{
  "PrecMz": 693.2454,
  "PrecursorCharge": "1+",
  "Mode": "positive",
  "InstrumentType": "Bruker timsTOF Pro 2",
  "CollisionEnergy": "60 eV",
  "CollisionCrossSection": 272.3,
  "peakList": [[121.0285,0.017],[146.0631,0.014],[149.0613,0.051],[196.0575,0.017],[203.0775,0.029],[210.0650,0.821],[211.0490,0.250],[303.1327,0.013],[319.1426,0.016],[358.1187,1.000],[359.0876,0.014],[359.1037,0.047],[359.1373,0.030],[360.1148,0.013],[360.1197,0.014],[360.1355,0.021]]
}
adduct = [2M+Na]+
formula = C19H17N3O3
fragments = 210.0650 C12H8N3O+, 149.0613 C9H9O2+
name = 3-phenyl-3-[(1-phenyl-1H-pyrazol-3-yl)formamido]propanoic acid
smiles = O=C(O)CC(NC(=O)c1ccn(-c2ccccc2)n1)c1ccccc1
